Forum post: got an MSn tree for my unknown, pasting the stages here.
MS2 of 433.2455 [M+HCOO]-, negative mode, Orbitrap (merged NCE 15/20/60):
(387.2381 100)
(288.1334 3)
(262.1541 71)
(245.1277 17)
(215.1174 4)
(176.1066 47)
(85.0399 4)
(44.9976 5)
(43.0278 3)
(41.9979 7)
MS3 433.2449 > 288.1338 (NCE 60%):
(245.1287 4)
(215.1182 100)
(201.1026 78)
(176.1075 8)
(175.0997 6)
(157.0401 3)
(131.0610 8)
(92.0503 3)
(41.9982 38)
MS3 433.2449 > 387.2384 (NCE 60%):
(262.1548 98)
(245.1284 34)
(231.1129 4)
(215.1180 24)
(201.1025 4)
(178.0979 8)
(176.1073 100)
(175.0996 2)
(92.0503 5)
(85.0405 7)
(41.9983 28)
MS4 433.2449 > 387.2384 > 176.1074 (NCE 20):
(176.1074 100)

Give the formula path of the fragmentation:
C22H33N4O5- -(C7H15NO2)-> C15H18N3O3-
C22H33N4O5- -(CH2O2)-> C21H31N4O3- -(C10H17N3O2)-> C11H14NO-
1. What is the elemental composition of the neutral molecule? C21H32N4O3
2. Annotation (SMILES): CC(C)(C)C(=O)Nc1ccc(C(=O)NCCNC(=O)NC2CCCCC2)cc1
